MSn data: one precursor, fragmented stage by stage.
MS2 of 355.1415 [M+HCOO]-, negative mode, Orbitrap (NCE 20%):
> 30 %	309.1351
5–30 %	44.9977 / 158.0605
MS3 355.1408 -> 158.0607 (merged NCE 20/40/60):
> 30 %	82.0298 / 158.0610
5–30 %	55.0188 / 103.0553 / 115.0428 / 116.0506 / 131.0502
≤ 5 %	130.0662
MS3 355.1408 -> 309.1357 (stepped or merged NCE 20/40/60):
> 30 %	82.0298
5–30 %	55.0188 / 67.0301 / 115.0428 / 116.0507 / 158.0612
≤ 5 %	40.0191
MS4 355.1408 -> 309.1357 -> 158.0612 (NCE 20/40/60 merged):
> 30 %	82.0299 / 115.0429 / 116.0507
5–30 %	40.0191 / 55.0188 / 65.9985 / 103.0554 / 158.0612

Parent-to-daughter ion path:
C18H19N4O4- -(C8H11N3O3)-> C10H8NO-
C18H19N4O4- -(CH2O2)-> C17H17N4O2- -(C7H9N3O)-> C10H8NO-
What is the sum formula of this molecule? C17H18N4O2. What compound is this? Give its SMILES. Cc1onc(-c2ccccc2)c1C(=O)NCCCn1ccnc1.
